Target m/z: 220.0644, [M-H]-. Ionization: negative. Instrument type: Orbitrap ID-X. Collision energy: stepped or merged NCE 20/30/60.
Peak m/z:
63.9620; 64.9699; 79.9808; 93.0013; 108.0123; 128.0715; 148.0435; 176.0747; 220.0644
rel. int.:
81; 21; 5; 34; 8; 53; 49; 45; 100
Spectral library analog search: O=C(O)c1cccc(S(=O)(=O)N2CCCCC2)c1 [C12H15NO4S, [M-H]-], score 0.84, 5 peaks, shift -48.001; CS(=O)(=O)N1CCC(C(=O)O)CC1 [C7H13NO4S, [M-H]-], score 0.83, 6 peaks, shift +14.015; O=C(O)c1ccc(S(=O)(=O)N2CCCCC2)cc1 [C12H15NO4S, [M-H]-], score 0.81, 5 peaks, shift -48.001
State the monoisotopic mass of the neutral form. 221.0722
Elemental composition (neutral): C8H15NO4S
Q: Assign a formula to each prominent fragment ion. 148.0435 C5H10NO2S-, 128.0715 C6H10NO2-, 63.9620 O2S-
Structure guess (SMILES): CCS(=O)(=O)N1CCC(C(=O)O)CC1
